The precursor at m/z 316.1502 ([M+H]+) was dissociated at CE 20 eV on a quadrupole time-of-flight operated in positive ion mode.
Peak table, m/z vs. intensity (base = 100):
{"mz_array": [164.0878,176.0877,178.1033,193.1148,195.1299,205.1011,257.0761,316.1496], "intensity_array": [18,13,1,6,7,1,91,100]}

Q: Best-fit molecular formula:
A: C14H22FN3O2S
Q: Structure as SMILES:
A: CCCNS(=O)(=O)NCC1CCN(c2ccc(F)cc2)C1
